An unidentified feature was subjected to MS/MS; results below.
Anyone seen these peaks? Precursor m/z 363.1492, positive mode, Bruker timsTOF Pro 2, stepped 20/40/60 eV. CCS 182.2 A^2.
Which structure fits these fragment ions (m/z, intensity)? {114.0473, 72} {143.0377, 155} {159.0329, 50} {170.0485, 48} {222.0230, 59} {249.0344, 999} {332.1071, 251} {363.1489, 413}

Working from [M+H]+: M = 363.1492 - 1.0073 = 362.1419 Da.
Elemental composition C17H22N4O3S (+1.8 ppm, RDBE 9), picked from 92 formulas within 10 ppm.
Observed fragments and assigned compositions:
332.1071 C16H18N3O3S+, loss of methylamine (CH5N)
249.0344 C11H9N2O3S+, loss of C6H14N2
170.0485 C10H6N2O+, loss of C7H17N2O2S
Fragment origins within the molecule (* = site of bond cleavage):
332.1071 *C1CCCN(C(=O)c2cnn(-c3ccccc3S(C)(=O)=O)c2)C1
249.0344 *C(=O)c1cnn(-c2ccccc2S(C)(=O)=O)c1
170.0485 *C(=O)c1cnn(-c2ccccc2*)c1
Result: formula C17H22N4O3S, SMILES CNC1CCCN(C(=O)c2cnn(-c3ccccc3S(C)(=O)=O)c2)C1
